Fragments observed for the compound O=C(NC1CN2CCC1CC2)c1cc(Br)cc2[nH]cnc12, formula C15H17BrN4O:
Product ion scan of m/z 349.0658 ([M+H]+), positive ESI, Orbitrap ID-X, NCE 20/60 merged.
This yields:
S above 30% of base peak: [110.096; 349.065]
M 5-30%: [56.049; 68.049; 81.070; 82.065; 127.123; 128.107; 221.966; 222.951]
W below 5%: [42.034; 55.054; 79.054; 91.054; 93.070; 95.073; 108.081; 194.955]
